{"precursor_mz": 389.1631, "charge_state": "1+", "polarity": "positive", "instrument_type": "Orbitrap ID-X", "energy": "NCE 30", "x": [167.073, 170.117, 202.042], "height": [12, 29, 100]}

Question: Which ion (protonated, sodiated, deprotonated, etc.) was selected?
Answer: [M+H]+
Question: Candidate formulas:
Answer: C21H25ClN2O3 (+1.2 ppm), C12H21FN10O2S (+1.2 ppm), C11H22F6N4O4 (+3.3 ppm), C19H21F5N2O (-4.1 ppm); 56 CHNOPSFCl formulas within 5 ppm
Question: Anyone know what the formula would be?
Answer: C21H25ClN2O3
Question: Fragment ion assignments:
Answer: 202.042 C12H9ClN+; 170.117 C9H16NO2+; 167.073 C12H9N+
Question: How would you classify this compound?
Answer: Benzenoids > Benzene and substituted derivatives > Benzylethers
Question: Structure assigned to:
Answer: Bepotastine
Question: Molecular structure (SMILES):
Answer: O=C(O)CCCN1CCC(OC(c2ccc(Cl)cc2)c2ccccn2)CC1
